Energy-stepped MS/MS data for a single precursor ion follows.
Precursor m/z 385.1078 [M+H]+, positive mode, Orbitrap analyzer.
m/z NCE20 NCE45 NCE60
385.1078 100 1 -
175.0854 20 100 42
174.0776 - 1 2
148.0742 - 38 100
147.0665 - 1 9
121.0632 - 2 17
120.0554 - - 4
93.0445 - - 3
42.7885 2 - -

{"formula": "C17H16N6O3S", "smiles": "n1ncn(C)c1-c1cncc(NS(=O)(=O)c2ccc3c(c2)CCC(=O)N3)c1", "name": "N-[5-(4-methyl-4H-1,2,4-triazol-3-yl)pyridin-3-yl]-2-oxo-1,2,3,4-tetrahydroquinoline-6-sulfonamide"}
